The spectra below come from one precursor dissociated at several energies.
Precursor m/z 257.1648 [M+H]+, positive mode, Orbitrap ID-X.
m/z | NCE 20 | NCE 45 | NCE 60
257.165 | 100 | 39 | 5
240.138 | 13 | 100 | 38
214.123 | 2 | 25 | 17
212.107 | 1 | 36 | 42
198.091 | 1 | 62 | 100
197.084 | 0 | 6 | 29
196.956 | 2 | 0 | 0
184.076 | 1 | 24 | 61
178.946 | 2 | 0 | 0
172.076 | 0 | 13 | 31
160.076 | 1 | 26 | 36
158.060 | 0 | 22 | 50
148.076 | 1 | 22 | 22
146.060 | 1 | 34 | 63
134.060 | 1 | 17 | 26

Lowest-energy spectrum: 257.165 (C16H21N2O+) on top. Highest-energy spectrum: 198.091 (C13H12NO+) on top.
Q: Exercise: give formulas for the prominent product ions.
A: 240.138 C16H18NO+; 214.123 C14H16NO+; 212.107 C14H14NO+; 198.091 C13H12NO+; 197.084 C13H11NO+; 184.076 C12H10NO+; 172.076 C11H10NO+; 160.076 C10H10NO+
Q: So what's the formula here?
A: C16H20N2O
Q: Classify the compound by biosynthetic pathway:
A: Alkaloids > Pseudoalkaloids
Q: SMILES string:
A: CC1=CC2Cc3[nH]c(=O)ccc3C3(C1)NCCCC23
Q: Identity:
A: huperzine b
